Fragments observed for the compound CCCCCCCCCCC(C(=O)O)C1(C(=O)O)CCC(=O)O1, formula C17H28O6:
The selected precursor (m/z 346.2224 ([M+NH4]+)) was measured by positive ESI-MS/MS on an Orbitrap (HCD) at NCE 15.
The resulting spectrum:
TALL, >30%:
311.186,283.191,265.180,255.196,237.186
MEDIUM, 5-30%:
346.223,293.175,247.170
